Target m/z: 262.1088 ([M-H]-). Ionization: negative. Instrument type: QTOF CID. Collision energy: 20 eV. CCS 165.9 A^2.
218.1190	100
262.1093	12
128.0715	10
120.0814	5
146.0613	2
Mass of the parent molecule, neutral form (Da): 263.1158
Possible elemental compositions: C14H17NO4 (+1.2 ppm), C15H13N5 (-3.9 ppm), C5H16F3N7S (+7.9 ppm); 14 CHNOPSFCl formulas within 10 ppm
Molecular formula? C14H17NO4
Can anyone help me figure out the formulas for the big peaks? 218.1190 C13H16NO2-, 128.0715 C6H10NO2-, 120.0814 C8H10N-
Candidate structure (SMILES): Cc1c(C(=O)O)cccc1N(C)C(=O)C1CCOC1
Name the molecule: 2-methyl-3-(N-methyloxolane-3-amido)benzoic acid
